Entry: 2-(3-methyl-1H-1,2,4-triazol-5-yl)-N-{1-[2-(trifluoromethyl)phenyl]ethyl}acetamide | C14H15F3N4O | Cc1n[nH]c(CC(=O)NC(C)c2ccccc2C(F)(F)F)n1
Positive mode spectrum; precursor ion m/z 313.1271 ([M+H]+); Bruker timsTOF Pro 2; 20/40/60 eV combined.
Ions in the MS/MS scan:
96.056 (40), 103.055 (3), 123.067 (6), 124.051 (80), 131.050 (6), 133.045 (100), 141.078 (69), 151.056 (7), 153.051 (51), 173.058 (29), 313.128 (27)
CCS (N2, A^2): 172.7
